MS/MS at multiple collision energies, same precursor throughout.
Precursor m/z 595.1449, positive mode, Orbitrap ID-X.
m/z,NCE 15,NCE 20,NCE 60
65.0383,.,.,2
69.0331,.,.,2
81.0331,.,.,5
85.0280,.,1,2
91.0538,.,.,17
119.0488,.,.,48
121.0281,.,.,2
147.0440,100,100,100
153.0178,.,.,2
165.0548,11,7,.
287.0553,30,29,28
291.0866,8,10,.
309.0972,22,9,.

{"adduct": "[M+H]+", "fragments": "309.0972 C15H17O7+; 291.0866 C15H15O6+; 287.0553 C15H11O6+; 165.0548 C9H9O3+; 147.0440 C9H7O2+; 119.0488 C8H7O+; 91.0538 C7H7+", "formula": "C30H26O13", "np_class": "Shikimates and Phenylpropanoids / Flavonoids", "smiles": "O=C(C=Cc1ccc(O)cc1)OCC1OC(Oc2c(-c3ccc(O)cc3)oc3cc(O)cc(O)c3c2=O)C(O)C(O)C1O", "name": "Tiliroside"}
